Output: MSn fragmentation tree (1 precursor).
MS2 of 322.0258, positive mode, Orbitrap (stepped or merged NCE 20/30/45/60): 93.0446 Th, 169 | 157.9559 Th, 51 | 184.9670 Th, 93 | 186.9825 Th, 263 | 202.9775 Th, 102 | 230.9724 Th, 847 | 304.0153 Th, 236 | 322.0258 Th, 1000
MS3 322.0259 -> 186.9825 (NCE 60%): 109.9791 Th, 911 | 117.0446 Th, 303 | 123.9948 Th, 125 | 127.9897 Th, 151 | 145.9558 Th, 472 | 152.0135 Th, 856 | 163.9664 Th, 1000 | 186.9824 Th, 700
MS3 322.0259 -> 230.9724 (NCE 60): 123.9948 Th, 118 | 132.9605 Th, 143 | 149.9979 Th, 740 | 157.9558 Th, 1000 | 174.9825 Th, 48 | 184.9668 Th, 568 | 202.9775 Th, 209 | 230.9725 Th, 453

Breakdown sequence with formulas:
C13H10Cl2N5O+ -(C6H5N3O)-> C7H5Cl2N2+
adduct: [M+H]+
formula: C13H9Cl2N5O
smiles: O=C(NNc1ccccn1)c1cn2cc(Cl)cc(Cl)c2n1
